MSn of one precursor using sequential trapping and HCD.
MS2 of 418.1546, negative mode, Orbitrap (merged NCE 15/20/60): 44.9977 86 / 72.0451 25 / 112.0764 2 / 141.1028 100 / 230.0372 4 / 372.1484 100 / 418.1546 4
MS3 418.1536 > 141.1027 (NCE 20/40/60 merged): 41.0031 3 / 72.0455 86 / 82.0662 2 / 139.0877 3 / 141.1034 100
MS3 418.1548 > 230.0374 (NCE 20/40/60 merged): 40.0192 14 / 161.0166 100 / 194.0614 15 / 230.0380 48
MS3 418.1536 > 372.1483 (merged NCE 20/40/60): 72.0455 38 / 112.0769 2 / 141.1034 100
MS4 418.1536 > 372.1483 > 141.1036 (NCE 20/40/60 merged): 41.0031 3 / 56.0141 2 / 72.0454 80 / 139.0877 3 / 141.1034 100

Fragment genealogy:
C21H25ClN3O4- -(C14H12ClNO3)-> C7H13N2O-
C21H25ClN3O4- -(C8H16N2O3)-> C13H9ClNO-
C21H25ClN3O4- -(CH2O2)-> C20H23ClN3O2- -(C13H10ClNO)-> C7H13N2O-
What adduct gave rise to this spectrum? [M+HCOO]-. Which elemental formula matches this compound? C20H24ClN3O2. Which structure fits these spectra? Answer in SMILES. C(=O)(NC(C)c1ccc(Cl)c2ccccc12)N1CCCC(C(=O)NC)C1.
